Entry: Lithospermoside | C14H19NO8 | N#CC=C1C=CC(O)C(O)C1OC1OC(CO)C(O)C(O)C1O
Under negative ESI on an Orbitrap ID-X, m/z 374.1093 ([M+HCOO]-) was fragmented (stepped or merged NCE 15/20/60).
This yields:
strong (>30%): 148.0397
medium (5-30%): 59.0132 71.0132 85.0288 89.0238 102.0342 121.0288 130.0291 161.0447 166.0501 179.0553 292.0818
